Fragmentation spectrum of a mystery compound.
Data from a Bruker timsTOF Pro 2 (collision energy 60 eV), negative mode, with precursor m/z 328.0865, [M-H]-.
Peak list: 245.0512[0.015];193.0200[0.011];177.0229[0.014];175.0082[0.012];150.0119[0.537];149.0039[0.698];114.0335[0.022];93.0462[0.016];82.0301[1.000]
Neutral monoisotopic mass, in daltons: 329.0931
Composition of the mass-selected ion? C17H15ClN3O2-
For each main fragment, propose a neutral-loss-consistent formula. 150.0119 C8H5ClN-; 149.0039 C8H4ClN-; 82.0301 C4H4NO-
What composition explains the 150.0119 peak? C8H5ClN-
To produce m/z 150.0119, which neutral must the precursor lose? C9H10N2O2
Which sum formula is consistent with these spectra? C17H16ClN3O2
RDBE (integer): 11
Anyone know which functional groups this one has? amide, benzene ring, indole, pyrrolidine, aryl chloride
Report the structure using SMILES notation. c1(Cl)ccc2[nH]c(C(=O)N3CCCC3c3cc(C)on3)cc2c1
